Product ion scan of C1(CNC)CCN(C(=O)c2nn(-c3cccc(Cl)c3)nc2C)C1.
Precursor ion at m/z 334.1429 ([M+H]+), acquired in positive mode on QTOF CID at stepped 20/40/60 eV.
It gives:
> 334.1433   100
> 220.0281   77
> 151.0064   16
> 123.9951   4
> 115.0294   3
> 111.0001   11
> 99.0002   4
> 84.0813   4
Collision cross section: 182.6
